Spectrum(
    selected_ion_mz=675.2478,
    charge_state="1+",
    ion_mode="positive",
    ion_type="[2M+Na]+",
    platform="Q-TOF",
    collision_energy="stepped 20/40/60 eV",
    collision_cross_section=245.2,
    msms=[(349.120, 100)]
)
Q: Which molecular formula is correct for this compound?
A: C15H22N2O4S
Q: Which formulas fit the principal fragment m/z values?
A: 349.120 C15H22N2NaO4S+
